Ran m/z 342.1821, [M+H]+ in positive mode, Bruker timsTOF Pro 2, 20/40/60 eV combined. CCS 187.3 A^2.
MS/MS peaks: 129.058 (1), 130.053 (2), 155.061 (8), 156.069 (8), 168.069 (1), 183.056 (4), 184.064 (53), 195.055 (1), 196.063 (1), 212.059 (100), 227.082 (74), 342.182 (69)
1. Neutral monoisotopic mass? 341.1739
2. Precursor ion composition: C19H24N3O3+
3. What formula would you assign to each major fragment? 227.082 C13H11N2O2+; 212.059 C12H8N2O2+; 184.064 C11H8N2O+; 183.056 C11H7N2O+; 156.069 C10H8N2+; 155.061 C10H7N2+
4. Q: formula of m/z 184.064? C11H8N2O+
5. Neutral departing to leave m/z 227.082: C6H13NO
6. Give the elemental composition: C19H23N3O3
7. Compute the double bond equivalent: 10
8. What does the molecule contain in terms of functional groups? amide, methoxy, aniline nitrogen, benzene ring, pyridine
9. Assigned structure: COc1ccccc1Nc1ncccc1C(=O)NC(C)C1CCCO1
